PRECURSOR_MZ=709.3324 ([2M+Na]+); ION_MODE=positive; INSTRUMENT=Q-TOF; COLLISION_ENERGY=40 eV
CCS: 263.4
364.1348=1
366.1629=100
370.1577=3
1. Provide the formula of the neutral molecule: C19H25N3OS
